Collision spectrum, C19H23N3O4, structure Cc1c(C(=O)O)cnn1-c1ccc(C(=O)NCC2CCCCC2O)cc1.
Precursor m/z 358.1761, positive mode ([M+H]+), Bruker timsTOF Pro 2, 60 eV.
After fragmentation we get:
{"mz": 90.035, "int": 8};{"mz": 95.087, "int": 15};{"mz": 104.050, "int": 8};{"mz": 118.053, "int": 47};{"mz": 118.067, "int": 13};{"mz": 128.050, "int": 35};{"mz": 130.066, "int": 12};{"mz": 132.045, "int": 13};{"mz": 155.061, "int": 96};{"mz": 156.045, "int": 11};{"mz": 156.069, "int": 29};{"mz": 157.076, "int": 9};{"mz": 174.056, "int": 12};{"mz": 183.056, "int": 13};{"mz": 201.067, "int": 54};{"mz": 229.061, "int": 100}
